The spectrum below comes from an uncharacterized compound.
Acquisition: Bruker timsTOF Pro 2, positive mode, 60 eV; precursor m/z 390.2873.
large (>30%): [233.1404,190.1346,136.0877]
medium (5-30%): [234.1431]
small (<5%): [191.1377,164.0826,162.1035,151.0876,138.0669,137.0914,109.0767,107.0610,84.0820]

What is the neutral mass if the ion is [M+H]+? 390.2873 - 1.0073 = 389.2800 Da.
Candidates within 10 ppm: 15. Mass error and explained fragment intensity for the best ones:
C18H36FN5O3 -0.5 ppm, 95%
C21H35N5O2 +2.4 ppm, 95%
C19H34F3N5 +8.7 ppm, 70%
Tie-break: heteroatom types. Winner C21H35N5O2 (+2.4 ppm, RDBE 7); runner-up C18H36FN5O3 needs more element kinds.
Interpretation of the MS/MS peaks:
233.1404 C12H17N4O+, loss of C9H19NO
190.1346 C11H16N3+, loss of C10H20N2O2
136.0877 C7H10N3+, loss of C14H26N2O2
So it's Cc1cc(N2CCC(NC(=O)N3CCC(OCC(C)C)CC3)CC2)nc(C)n1, which fits C21H35N5O2.
